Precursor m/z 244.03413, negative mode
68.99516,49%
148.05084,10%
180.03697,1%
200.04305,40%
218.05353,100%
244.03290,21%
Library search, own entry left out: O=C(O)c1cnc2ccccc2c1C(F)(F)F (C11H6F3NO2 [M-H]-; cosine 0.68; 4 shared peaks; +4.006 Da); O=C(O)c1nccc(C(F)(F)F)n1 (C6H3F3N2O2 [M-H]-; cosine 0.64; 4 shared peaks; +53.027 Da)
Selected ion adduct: [M-H]-
Candidate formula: C9H6F3N3O2
Which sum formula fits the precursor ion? C9H5F3N3O2-
Report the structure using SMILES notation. Cn1c(C(F)(F)F)nc2cncc(C(=O)O)c21
Which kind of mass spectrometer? Orbitrap ID-X
Energy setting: NCE 15
